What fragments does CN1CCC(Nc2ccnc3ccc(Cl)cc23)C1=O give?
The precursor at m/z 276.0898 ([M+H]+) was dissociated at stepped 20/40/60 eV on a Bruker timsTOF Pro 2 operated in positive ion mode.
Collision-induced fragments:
m/z	int	annotation
143.0706	0.060
144.0699	0.025
163.0180	0.021
169.0773	0.020
178.0415	0.163
179.0399	0.057
205.0538	0.484	C11H10ClN2+
276.0914	1.000	C14H15ClN3O+
